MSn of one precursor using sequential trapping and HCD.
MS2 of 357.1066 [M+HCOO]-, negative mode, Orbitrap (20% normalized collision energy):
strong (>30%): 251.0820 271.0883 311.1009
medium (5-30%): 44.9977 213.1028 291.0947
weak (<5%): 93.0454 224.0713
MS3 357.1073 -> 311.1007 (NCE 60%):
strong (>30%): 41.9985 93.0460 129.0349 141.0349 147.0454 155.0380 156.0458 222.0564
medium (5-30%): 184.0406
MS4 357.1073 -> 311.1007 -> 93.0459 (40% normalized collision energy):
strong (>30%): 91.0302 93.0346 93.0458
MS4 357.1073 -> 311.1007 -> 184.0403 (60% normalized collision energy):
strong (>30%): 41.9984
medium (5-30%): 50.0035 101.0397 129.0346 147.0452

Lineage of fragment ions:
C16H16F3N2O4- -(CH2O2)-> C15H14F3N2O2- -(C10H9F3O2)-> C5H5N2-
1. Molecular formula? C15H15F3N2O2
2. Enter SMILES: N#CCCCNC(=O)C1Cc2ccccc2OC1C(F)(F)F
